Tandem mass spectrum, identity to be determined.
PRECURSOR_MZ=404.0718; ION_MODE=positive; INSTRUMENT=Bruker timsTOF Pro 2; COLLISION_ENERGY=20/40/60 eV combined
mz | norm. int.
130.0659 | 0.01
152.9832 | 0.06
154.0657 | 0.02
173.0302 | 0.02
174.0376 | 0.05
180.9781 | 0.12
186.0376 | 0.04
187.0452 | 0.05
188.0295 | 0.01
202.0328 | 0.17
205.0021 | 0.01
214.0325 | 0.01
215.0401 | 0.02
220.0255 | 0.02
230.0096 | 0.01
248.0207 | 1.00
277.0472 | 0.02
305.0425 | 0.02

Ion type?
[M+H]+
Proposed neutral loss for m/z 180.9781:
C8H12F3N3O
Deduce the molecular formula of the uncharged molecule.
C16H16F3N3O2S2
Detected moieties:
amide, thioether, thiophene, trifluoromethyl
Structure, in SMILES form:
O=C(CNC(=O)c1c(-n2cccc2)sc2c1CCSC2)NCC(F)(F)F
Exam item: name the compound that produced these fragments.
2-{[2-(1H-pyrrol-1-yl)-4H,5H,7H-thieno[2,3-c]thiopyran-3-yl]formamido}-N-(2,2,2-trifluoroethyl)acetamide
